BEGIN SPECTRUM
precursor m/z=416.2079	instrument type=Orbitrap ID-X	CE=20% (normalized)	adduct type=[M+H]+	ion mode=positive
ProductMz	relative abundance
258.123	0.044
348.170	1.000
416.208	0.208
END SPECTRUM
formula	C24H25N5O2
precursor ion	C24H26N5O2+
fragments	348.170 C21H22N3O2+, 258.123 C14H16N3O2+
groups	amide, benzene ring, imidazole, pyrazole
smiles	O=C(NCCCn1ccnc1)c1cn(Cc2ccccc2)nc1OCc1ccccc1
